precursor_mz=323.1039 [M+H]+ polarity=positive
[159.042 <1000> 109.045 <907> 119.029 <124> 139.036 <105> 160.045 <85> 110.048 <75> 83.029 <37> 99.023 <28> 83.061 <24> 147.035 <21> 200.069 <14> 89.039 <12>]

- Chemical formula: C13H17F3N2O2S
- Which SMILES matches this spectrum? CS(=O)(=O)NC1CCN(Cc2ccc(C(F)(F)F)cc2)C1
- Instrument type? Bruker timsTOF Pro 2
- Collision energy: 60 eV
- CCS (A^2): 168.8
